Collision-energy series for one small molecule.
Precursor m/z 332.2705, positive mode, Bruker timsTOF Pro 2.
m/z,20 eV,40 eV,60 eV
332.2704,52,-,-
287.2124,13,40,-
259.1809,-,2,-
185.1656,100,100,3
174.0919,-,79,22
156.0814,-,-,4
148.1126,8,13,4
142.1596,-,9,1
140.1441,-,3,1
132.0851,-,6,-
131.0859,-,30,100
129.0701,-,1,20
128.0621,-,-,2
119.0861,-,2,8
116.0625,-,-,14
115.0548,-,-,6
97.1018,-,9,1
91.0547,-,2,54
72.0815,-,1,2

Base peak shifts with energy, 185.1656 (C10H21N2O+) first, then 131.0859 (C10H11+) at the top of the ramp.
Adduct	[M+H]+
Formula	C20H33N3O
Name	N-[1-(dimethylamino)-4,4-dimethylpentan-3-yl]-2,3,4,5-tetrahydro-1H-3-benzazepine-3-carboxamide
Smiles	C1CN(C(=O)NC(CCN(C)C)C(C)(C)C)CCc2ccccc21
